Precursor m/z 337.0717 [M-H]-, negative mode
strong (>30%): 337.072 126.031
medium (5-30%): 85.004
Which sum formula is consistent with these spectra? C14H15ClN4O4
Precursor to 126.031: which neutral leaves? C10H10ClNO2
Identify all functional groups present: amide; methoxy; nitro; benzene ring; pyrazole; aryl chloride
Output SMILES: COC(CNC(=O)c1n[nH]c(C)c1[N+](=O)[O-])c1cccc(Cl)c1
Best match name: N-[2-(3-chlorophenyl)-2-methoxyethyl]-5-methyl-4-nitro-1H-pyrazole-3-carboxamide
Which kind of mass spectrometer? Bruker timsTOF Pro 2
CE: stepped 20/40/60 eV
CCS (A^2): 181.3
